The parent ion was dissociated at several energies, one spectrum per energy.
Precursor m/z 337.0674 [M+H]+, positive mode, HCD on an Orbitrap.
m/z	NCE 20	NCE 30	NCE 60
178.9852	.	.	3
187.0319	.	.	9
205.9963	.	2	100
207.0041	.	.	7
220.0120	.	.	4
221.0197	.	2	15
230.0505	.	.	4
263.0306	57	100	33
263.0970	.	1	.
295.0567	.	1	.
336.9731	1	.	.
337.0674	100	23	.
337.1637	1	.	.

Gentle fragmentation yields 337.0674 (C15H17N2O3S2+) as the main ion, while stronger fragmentation makes 205.9963 (C9H6N2S2+) the main ion.
1. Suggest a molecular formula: C15H16N2O3S2
2. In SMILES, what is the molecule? CCOC(=O)C1CCc2sc3ncnc(SCC(C)=O)c3c21
